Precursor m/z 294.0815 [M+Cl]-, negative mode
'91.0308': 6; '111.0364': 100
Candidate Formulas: C14H14FN3O (0.0 ppm), C6H18FN5O3S (+2.5 ppm), C9H14F5N3 (+5.1 ppm); 15 CHNOPSFCl formulas within 10 ppm
Formula: C14H14FN3O
Fragments: 111.0364 C5H4FN2-
Groups: urea, benzene ring, pyridine, aryl fluoride
Smiles: CC(NC(=O)Nc1ccncc1F)c1ccccc1
Instrument: Bruker timsTOF Pro 2
Collision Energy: 40 eV
Ccs: 232.2
